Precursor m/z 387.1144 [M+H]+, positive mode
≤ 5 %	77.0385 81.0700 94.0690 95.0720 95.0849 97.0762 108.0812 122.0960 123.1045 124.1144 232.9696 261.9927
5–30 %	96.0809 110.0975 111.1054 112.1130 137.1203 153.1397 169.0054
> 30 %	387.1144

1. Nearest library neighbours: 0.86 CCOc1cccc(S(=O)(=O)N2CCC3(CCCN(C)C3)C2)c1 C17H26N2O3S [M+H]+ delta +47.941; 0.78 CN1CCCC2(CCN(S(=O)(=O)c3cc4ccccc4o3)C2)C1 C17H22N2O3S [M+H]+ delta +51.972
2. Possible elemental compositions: C17H23ClN2O4S (+1.1 ppm), C16H25Cl2FO5 (+2.1 ppm), C20H22ClF3S (-3.0 ppm), C16H12F2N8O2 (+5.2 ppm), C17H23ClF4OS (-6.0 ppm); 166 CHNOPSFCl formulas within 10 ppm
3. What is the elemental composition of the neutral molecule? C17H23ClN2O4S
4. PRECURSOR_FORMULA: C17H24ClN2O4S+
5. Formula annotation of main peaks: 169.0054 C8H6ClO2+; 153.1397 C9H17N2+; 137.1203 C9H15N+; 124.1144 C8H14N+; 112.1130 C7H14N+; 111.1054 C7H13N+; 110.0975 C7H12N+; 96.0809 C6H10N+
6. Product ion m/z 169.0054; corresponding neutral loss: C9H18N2O2S
7. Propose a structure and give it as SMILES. Cc1c(C(=O)O)cc(Cl)cc1S(=O)(=O)N1CCC2(CCCN(C)C2)C1
8. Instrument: Bruker timsTOF Pro 2
9. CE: 40 eV
10. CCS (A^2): 193.3
